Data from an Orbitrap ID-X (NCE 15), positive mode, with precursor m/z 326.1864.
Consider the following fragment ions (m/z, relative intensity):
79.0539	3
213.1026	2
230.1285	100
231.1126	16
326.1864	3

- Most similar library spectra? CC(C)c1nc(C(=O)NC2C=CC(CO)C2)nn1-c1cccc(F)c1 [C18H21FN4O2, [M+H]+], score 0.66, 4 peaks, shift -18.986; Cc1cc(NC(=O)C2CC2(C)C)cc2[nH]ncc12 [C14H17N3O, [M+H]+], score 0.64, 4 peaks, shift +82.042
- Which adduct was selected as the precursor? [M+H]+
- what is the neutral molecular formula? C19H23N3O2
- Determine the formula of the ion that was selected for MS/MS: C19H24N3O2+
- Fragment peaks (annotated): 231.1126 C13H15N2O2+; 230.1285 C13H16N3O+; 79.0539 C6H7+
- Any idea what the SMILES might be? CC(C)c1cc(C(=O)NC2C=CC(CO)C2)nn1-c1ccccc1
